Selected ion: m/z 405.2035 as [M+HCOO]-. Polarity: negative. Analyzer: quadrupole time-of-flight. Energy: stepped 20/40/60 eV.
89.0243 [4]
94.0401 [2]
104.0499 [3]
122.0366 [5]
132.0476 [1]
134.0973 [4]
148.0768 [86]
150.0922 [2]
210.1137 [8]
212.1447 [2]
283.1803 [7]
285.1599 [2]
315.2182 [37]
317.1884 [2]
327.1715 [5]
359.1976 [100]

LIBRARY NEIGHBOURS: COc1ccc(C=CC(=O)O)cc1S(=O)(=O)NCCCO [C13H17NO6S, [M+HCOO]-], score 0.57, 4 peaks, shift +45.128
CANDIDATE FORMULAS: C20H28N2O4 (+1.1 ppm), C18H33FN2S2 (-4.5 ppm), C10H30Cl2N10 (+5.8 ppm), C17H32N2O4S (-8.3 ppm); 40 CHNOPSFCl formulas within 10 ppm
FORMULA: C20H28N2O4
SMILES: COC(=O)C1(NC(=O)CCN(Cc2ccccc2)C(C)=O)CCCCC1
NAME: methyl 1-[3-(N-benzylacetamido)propanamido]cyclohexane-1-carboxylate
